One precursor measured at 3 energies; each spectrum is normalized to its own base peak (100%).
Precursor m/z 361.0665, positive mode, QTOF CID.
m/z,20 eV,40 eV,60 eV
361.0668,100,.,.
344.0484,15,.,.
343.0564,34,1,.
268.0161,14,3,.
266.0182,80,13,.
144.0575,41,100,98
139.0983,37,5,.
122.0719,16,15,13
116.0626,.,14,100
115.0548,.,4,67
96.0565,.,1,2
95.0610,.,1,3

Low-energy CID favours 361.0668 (C16H18BrN4O+), whereas high-energy CID favours 116.0626 (C9H8+).
1. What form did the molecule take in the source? [M+H]+
2. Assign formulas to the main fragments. 343.0564 C16H16BrN4+; 266.0182 C12H13BrNO+; 139.0983 C6H11N4+; 122.0719 C6H8N3+; 116.0626 C9H8+; 115.0548 C9H7+
3. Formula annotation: C16H17BrN4O
4. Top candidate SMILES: n1ccnc(NCCNC(=O)C2CC2c2ccc(Br)cc2)c1
